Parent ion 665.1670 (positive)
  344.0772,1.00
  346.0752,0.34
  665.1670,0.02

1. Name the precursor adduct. [2M+Na]+
2. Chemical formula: C15H16ClN3O3
3. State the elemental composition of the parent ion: C30H32Cl2N6NaO6+
4. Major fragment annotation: 344.0772 C15H16ClN3NaO3+
5. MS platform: Bruker timsTOF Pro 2
6. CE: 20 eV
7. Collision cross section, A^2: 236.2
